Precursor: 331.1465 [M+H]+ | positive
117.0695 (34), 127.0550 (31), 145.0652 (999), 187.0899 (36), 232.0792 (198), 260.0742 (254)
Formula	C18H22N2O2S
Groups	amide, thioether, benzene ring
Smiles	O=C(NCC1CC1)C1CSCN1C(=O)C1CC1c1ccccc1
Instrument	Bruker timsTOF Pro 2
Collision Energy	20 eV
Ccs	185.5
